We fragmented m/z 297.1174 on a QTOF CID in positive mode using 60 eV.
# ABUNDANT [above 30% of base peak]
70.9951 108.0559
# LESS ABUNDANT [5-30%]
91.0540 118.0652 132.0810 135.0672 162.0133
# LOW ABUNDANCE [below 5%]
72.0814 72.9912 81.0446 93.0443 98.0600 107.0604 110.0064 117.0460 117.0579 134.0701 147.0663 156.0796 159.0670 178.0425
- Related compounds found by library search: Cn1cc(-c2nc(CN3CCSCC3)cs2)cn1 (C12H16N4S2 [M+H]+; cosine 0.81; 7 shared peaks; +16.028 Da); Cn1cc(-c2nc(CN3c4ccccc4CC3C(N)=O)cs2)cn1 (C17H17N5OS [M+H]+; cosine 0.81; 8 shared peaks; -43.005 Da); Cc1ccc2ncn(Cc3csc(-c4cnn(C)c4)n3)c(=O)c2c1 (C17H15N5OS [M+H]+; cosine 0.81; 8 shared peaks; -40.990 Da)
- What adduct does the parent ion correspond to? [M+H]+
- Neutral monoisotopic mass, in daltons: 296.1096
- Give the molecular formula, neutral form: C16H16N4S
- Are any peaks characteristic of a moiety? 91.0540 = benzyl/tropylium
- Equivalents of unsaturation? 11
- Functional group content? aniline nitrogen; benzene ring; pyrazole; thiazole
- SMILES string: Cn1cc(-c2nc(CN3CCc4ccccc43)cs2)cn1
